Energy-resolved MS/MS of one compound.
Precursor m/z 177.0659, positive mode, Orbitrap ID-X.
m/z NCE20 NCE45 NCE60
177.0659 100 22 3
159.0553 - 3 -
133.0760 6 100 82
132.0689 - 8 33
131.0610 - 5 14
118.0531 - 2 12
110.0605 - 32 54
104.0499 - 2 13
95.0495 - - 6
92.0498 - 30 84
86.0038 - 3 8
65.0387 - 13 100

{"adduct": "[M+H]+", "fragments": "133.0760 C8H9N2+; 132.0689 C8H8N2+; 131.0610 C8H7N2+; 118.0531 C7H6N2+", "formula": "C9H8N2O2", "smiles": "Cc1cccc2ncc(C(=O)O)n12", "name": "5-Methylimidazo[1,2-a]pyridine-3-carboxylic acid"}
